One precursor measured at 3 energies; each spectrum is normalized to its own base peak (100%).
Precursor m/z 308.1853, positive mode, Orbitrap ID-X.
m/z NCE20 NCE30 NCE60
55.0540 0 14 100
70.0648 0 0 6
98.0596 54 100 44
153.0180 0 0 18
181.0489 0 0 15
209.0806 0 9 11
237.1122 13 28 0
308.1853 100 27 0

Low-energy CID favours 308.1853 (C17H26NO4+), whereas high-energy CID favours 55.0540 (C4H7+).
1. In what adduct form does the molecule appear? [M+H]+
2. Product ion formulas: 237.1122 C13H17O4+; 209.0806 C11H13O4+; 98.0596 C5H8NO+; 55.0540 C4H7+
3. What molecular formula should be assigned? C17H25NO4
4. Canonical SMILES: CCOc1cc(C(=O)N2CCCC2)cc(OCC)c1OCC
5. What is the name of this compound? 1-(3,4,5-triethoxybenzoyl)pyrrolidine
